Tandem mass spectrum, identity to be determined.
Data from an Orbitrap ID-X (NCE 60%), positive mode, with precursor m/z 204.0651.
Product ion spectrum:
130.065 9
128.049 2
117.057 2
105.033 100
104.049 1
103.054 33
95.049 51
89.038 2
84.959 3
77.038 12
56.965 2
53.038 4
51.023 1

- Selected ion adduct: [M+H]+
- Which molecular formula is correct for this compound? C11H9NO3
- Identify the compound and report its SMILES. Cc1nc(C(=O)O)c(-c2ccccc2)o1
